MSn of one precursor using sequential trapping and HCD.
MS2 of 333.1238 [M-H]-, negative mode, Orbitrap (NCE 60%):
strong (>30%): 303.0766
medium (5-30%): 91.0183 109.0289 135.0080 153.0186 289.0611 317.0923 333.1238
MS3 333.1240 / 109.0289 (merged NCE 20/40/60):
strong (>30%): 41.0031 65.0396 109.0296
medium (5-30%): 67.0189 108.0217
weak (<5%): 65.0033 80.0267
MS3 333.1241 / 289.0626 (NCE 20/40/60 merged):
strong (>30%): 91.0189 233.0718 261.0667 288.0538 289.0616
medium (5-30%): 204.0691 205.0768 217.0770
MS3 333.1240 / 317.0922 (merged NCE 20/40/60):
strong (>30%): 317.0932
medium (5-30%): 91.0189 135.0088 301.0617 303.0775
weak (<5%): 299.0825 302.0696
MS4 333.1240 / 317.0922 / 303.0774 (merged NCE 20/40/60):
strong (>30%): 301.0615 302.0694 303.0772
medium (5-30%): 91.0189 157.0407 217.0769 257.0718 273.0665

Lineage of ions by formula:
C20H17N2O3-, minus C3H8 gives C17H9N2O3-
C20H17N2O3-, minus CH4 gives C19H13N2O3-, minus CH2 gives C18H11N2O3-
1. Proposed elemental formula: C20H18N2O3
2. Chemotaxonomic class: Organoheterocyclic compounds / Benzopyrans
3. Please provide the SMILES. CC(C)c1oc2cc(O)ccc2c(=O)c1-c1nc2ccccc2n1C
